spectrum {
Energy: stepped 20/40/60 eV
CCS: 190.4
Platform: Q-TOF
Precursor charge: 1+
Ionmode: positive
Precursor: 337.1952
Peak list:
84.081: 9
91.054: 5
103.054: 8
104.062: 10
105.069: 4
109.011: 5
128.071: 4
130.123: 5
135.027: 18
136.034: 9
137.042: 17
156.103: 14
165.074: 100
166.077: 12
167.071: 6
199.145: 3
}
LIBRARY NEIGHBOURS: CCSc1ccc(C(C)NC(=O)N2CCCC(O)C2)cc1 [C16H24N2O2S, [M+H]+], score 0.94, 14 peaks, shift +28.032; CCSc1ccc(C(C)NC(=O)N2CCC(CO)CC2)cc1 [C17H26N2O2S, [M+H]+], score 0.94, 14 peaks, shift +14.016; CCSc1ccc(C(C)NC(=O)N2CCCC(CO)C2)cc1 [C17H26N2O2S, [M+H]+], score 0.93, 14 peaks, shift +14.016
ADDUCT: [M+H]+
FORMULA: C18H28N2O2S
SMILES: CCOC1CCN(C(=O)NC(C)c2ccc(SCC)cc2)CC1
